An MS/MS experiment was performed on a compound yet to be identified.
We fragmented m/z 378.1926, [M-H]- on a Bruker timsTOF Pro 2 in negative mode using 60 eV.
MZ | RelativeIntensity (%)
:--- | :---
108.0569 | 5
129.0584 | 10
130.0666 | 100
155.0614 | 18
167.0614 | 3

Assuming [M-H]-, what neutral mass results? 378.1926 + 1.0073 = 379.1999 Da.
The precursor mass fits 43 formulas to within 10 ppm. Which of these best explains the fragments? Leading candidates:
C16H26ClN9 -0.2 ppm, 100%
C21H25N5O2 -2.5 ppm, 100%
C19H24F3N5 +3.9 ppm, 100%
The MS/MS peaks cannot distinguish C21H25N5O2 from C16H26ClN9. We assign C21H25N5O2 (-2.5 ppm error, RDBE 12).
Going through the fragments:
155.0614 C10H7N2-, loss of C11H17N3O2
130.0666 C9H8N-, loss of C12H16N4O2
129.0584 C9H7N-, loss of C12H17N4O2
108.0569 C5H6N3-, loss of C16H18N2O2
Fragment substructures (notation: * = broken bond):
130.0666 *c1c(C)[nH]c2ccccc12
129.0584 *c1c(C)[nH]c2ccccc12
108.0569 *N(*)c1cc(C)ncn1
So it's COC1CC(CNC(=O)c2c(C)[nH]c3ccccc23)N(c2cc(C)ncn2)C1, which fits C21H25N5O2.
